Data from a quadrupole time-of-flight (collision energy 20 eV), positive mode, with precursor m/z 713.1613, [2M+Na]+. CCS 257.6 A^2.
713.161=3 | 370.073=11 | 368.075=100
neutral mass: 345.0856
formula: C15H15ClF3N3O
